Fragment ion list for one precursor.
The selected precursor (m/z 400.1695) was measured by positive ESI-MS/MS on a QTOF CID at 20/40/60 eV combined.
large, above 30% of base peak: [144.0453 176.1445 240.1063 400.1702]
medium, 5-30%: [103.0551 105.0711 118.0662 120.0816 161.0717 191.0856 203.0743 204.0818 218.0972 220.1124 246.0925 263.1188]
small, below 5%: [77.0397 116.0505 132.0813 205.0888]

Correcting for [M+H]+, the parent compound comes out at 400.1695 - 1.0073 = 399.1622 Da.
Of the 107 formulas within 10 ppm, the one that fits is C21H25N3O3S (+1.4 ppm, RDBE 11).
Given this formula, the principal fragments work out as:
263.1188 C17H15N2O+, loss of C4H11NO2S
246.0925 C17H12NO+, loss of C4H14N2O2S
240.1063 C12H18NO2S+, loss of C9H8N2O
161.0717 C9H9N2O+, loss of C12H17NO2S
144.0453 C9H6NO+, loss of C12H20N2O2S
Structure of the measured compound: N-{1-[4-(diethylsulfamoyl)phenyl]ethyl}-1H-indole-2-carboxamide, C21H25N3O3S, O=S(=O)(c1ccc(C(C)NC(=O)c2cc3ccccc3[nH]2)cc1)N(CC)CC.
